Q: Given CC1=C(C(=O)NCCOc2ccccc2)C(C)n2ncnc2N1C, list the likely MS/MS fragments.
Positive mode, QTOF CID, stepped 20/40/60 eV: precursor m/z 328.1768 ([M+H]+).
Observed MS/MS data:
- large: 328.177 [C17H22N5O2+],191.093 [C9H11N4O+]
- medium: 230.118 [C14H16NO2+],176.070,163.098 [C8H11N4+],149.081 [C7H9N4+]
- small: 148.075 [C9H10NO+],136.084,121.066 [C8H9O+],99.067 [C3H7N4+]
CCS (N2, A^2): 183.4
